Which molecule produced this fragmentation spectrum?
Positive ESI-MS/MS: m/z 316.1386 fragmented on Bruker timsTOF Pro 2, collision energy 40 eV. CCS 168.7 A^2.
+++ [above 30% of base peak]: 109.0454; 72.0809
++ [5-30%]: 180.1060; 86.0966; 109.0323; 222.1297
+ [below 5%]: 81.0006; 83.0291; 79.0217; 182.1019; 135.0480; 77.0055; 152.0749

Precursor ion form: [M+H]+. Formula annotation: C15H22FNO3S. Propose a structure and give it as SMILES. CCN(C(=O)Cc1cccc(F)c1)C(C)CS(=O)(=O)CC.
